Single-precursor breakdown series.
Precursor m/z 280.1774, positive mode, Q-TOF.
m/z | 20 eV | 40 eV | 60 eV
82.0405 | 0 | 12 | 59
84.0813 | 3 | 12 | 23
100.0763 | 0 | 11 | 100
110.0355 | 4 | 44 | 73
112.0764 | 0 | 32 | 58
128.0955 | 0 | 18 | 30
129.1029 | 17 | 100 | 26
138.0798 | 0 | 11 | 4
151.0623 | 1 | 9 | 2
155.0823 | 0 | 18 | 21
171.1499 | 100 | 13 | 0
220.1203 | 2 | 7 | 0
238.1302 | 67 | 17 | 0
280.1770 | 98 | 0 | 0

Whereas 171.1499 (C9H19N2O+) is the most intense fragment under gentle conditions, 100.0763 (C5H10NO+) prevails under harsh ones.
- By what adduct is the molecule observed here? [M+H]+
- Molecular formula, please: C13H21N5O2
- Give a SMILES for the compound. CC1CC(N2CCOCC2)CN1C(=O)Cc1nc[nH]n1
